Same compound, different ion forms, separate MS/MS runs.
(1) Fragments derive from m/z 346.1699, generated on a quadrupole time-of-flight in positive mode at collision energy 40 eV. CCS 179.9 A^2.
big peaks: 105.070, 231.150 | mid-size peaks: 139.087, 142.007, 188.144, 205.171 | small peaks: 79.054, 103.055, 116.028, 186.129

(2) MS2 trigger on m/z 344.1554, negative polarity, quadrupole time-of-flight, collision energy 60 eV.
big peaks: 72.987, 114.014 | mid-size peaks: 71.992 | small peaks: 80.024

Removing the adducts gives 345.1626 from 346.1699 as [M+H]+, 345.1627 from 344.1554 as [M-H]-.
Formula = C17H23N5OS
Fragments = from the [M+H]+ precursor, 231.150 C14H19N2O+; 188.144 C13H18N+; 142.007 C4H4N3OS+; 139.087 C7H11N2O+; 105.070 C8H9+
Smiles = Cc1nnc(NC(=O)NC2CCN(CCc3ccccc3)CC2)s1
